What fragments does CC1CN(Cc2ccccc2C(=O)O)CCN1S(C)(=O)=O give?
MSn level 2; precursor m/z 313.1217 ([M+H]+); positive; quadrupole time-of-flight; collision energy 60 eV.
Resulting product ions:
77.039 40
79.055 31
85.077 4
91.055 7
107.050 11
118.042 3
119.050 3
132.045 3
133.029 11
135.045 100
148.077 3
